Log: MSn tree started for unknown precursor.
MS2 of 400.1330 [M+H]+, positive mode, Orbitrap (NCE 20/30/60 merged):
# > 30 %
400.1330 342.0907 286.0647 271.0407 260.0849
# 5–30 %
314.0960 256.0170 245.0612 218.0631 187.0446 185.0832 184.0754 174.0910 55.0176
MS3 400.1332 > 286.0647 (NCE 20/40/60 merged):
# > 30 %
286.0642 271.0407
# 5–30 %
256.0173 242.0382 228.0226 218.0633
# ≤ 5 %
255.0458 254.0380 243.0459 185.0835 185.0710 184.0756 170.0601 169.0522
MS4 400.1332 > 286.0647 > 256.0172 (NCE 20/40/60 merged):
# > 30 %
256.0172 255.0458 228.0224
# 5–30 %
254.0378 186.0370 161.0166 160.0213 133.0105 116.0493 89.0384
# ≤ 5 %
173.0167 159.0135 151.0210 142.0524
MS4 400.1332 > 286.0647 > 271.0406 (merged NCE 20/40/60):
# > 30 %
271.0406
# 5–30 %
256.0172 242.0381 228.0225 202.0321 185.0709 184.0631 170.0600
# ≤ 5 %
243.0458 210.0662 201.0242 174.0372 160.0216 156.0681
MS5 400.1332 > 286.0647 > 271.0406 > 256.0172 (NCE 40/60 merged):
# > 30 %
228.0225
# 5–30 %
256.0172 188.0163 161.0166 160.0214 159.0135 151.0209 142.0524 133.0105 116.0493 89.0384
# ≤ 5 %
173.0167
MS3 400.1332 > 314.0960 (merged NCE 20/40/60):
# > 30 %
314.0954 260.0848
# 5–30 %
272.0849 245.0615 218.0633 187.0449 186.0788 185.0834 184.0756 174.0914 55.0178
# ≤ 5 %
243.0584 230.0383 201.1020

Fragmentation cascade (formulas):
C20H22N3O4S+ -(C6H10O2)-> C14H12N3O2S+ -(C2H6)-> C12H6N3O2S+
C20H22N3O4S+ -(C6H10O2)-> C14H12N3O2S+ -(CH3)-> C13H9N3O2S+ -(CH3)-> C12H6N3O2S+
C20H22N3O4S+ -(C4H6O2)-> C16H16N3O2S+
FORMULA	C20H21N3O4S
SMILES	COc1ccc2[nH]c(C)c(-c3csc(NC(=O)C4CC(=O)OC4(C)C)n3)c2c1
